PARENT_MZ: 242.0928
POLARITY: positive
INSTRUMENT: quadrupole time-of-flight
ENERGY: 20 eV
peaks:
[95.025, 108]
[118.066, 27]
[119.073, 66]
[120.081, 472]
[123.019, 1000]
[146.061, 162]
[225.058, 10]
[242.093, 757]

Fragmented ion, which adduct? [M+H]+. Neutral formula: C13H11N3O2. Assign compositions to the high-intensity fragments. 146.061 C9H8NO+, 123.019 C5H3N2O2+, 120.081 C8H10N+, 119.073 C8H9N+, 95.025 C4H3N2O+. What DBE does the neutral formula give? 10. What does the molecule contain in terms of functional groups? amide, benzene ring. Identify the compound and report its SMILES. O=C(c1ccc(=O)[nH]n1)N1CCc2ccccc21.
